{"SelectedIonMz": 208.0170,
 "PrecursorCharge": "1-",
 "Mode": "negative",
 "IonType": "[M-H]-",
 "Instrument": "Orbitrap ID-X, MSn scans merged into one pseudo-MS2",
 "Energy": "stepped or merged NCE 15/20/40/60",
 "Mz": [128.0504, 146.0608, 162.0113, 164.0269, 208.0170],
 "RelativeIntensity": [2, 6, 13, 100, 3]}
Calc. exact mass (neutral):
209.0244
Empirical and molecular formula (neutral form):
C10H8ClNO2
Give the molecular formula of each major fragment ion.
164.0269 C9H7ClN-; 162.0113 C9H5ClN-
Which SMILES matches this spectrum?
c1cc(Cl)cc2[nH]cc(CC(=O)O)c12
